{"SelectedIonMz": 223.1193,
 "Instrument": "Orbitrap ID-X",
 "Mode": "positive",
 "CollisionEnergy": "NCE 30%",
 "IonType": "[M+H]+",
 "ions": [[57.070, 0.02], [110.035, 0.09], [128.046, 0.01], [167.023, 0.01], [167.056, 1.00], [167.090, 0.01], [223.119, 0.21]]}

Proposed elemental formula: C10H14N4O2. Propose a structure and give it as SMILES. n1(C)c(=O)c2[nH]cnc2n(CC(C)C)c1=O. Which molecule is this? 3-Isobutyl-1-methylxanthine.
